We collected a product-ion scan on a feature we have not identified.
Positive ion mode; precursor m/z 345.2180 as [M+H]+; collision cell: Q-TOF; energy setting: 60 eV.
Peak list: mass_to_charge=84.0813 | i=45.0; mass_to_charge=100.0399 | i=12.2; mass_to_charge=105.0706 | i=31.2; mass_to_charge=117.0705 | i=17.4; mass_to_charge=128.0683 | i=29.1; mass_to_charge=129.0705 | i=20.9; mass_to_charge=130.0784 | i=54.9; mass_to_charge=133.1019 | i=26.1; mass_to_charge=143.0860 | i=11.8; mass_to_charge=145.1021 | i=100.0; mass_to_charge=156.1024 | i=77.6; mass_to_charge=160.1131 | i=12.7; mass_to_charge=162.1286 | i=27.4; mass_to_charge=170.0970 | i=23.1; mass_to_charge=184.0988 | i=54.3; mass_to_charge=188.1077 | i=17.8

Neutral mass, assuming [M+H]+: 345.2180 - 1.0073 = 344.2107 Da.
Even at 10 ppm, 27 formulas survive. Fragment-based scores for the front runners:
C20H28N2O3 +2.1 ppm, 95%
C14H29N6O2P +5.1 ppm, 72%
C13H25FN8O2 +6.6 ppm, 77%
C16H24N8O +9.9 ppm, 74%
Fragment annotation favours C20H28N2O3, with a +2.1 ppm error and RDBE of 8.
Going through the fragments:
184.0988 C9H14NO3+, loss of C11H15N
170.0970 C12H12N+, loss of C8H17NO3
162.1286 C11H16N+, loss of C9H13NO3
156.1024 C8H14NO2+, loss of C12H15NO
145.1021 C11H13+, loss of C9H16N2O3
133.1019 C10H13+, loss of C10H16N2O3
130.0784 C10H10+, loss of C10H19N2O3
105.0706 C8H9+, loss of C12H20N2O3
84.0813 C5H10N+, loss of C15H19NO3; tetrahydropyridinium (piperidine type)
Substructure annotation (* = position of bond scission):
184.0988 *C(=O)CCC(=O)N1CCC(O)CC1
162.1286 *N1CCc2c(C)cc(C)cc2C1
156.1024 *CCC(=O)N1CCC(O)CC1
145.1021 *CCc1c(C)cc(C)cc1C*
Solution: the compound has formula C20H28N2O3 and SMILES Cc1cc(C)c2c(c1)CN(C(=O)CCC(=O)N1CCC(O)CC1)CC2.
